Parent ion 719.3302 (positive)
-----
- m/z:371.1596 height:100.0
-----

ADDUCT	[2M+Na]+
FORMULA	C19H20N6O
FRAGMENTS	371.1596 C19H20N6NaO+
INSTRUMENT	Bruker timsTOF Pro 2
COLLISION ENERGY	20/40/60 eV combined
CCS	270.0
